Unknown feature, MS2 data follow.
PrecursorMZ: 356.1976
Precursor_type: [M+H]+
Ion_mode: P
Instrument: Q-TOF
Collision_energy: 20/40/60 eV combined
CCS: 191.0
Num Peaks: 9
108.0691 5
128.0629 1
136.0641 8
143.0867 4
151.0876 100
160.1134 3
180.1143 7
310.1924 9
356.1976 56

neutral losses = CH2O2 (formic acid (or H2O + CO)) to 310.1924
formula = C20H25N3O3
rdbe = 10
smiles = CC(C)c1cc(C(=O)N2CCC(C(=O)O)(c3ccccc3)CC2)nn1C
